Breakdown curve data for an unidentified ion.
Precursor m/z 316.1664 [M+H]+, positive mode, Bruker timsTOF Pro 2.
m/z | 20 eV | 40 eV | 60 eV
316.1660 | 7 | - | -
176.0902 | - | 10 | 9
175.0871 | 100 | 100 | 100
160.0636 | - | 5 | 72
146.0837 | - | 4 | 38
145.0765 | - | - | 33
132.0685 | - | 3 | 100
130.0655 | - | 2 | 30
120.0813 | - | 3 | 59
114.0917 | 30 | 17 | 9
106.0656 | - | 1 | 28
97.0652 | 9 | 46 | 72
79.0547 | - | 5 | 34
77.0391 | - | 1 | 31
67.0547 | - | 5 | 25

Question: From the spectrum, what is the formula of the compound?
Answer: C17H21N3O3
Question: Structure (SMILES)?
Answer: Cc1ccc(NC(=O)C(N)C2CCOCC2)cc1-c1ncco1
